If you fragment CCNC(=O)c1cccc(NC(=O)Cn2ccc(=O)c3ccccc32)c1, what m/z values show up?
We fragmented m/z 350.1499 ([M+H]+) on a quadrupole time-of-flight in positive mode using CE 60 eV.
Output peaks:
5-30% | 77.0388 [C6H5+],106.0653 [C7H8N+],159.0678 [C10H9NO+]
above 30% of base peak | 104.0500 [C7H6N+],130.0655 [C9H8N+],132.0449 [C8H6NO+],146.0607 [C9H8NO+],158.0607 [C10H8NO+]
